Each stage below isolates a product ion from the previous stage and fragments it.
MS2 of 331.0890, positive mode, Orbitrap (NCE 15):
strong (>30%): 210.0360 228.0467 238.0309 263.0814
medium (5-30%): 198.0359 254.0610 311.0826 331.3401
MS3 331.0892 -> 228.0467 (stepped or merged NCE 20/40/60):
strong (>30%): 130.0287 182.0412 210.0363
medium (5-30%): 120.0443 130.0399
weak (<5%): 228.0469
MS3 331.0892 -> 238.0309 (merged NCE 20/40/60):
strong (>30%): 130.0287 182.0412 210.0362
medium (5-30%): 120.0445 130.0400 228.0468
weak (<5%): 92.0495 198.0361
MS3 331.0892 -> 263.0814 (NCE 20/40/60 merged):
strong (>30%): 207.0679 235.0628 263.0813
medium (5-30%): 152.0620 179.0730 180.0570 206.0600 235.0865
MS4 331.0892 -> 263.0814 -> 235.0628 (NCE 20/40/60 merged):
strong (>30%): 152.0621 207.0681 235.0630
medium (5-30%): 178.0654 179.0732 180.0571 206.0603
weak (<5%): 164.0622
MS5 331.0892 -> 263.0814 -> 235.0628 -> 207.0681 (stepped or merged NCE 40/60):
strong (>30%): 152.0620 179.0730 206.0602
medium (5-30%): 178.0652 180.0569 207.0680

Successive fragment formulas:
C17H13F2N2O3+ -(C6H7N)-> C11H6F2NO3+
C17H13F2N2O3+ -(CH2F2O)-> C16H11N2O2+ -(CH2N)-> C15H9NO2+ -(CO)-> C14H9NO+
Adduct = [M+H]+
Formula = C17H12F2N2O3
Smiles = O=C(CN1C(=O)c2ccccc2C(F)(F)C1=O)Nc1ccccc1
